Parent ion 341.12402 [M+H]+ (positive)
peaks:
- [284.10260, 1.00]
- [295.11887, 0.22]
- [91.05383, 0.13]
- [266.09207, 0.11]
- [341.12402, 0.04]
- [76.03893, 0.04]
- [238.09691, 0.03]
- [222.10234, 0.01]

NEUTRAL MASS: 340.1172
CANDIDATE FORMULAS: C17H16N4O4 (-1.2 ppm), C8H15F3N10S (+4.0 ppm), C10H13F5N8 (-4.7 ppm); 37 CHNOPSFCl formulas within 5 ppm
FORMULA: C17H16N4O4
PRECURSOR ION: C17H17N4O4+
FRAGMENTS: 295.11887 C16H15N4O2+, 266.09207 C15H12N3O2+, 91.05383 C7H7+
DIAGNOSTIC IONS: 91.05383 = benzyl/tropylium
SMILES: C(NC(=O)c1c(=O)cc(CCc2ccccc2)n2[nH]cnc12)C(=O)O
NAME: Enarodustat
INSTRUMENT: Orbitrap ID-X
COLLISION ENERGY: NCE 30%
